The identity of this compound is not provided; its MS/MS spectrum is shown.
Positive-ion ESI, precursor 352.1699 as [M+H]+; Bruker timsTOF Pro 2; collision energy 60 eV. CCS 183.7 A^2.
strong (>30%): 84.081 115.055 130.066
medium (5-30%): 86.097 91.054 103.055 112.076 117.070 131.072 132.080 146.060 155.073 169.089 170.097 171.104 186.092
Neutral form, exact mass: 351.1617. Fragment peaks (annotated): 186.092 C12H12NO+; 171.104 C12H13N+; 170.097 C12H12N+; 130.066 C9H8N+; 117.070 C9H9+; 115.055 C9H7+; 86.097 C5H12N+; 84.081 C5H10N+. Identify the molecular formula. C17H25N3O3S. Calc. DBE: 7. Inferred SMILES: CN(C)S(=O)(=O)c1cccc2c1CCN(C1CCCCNC1=O)C2.
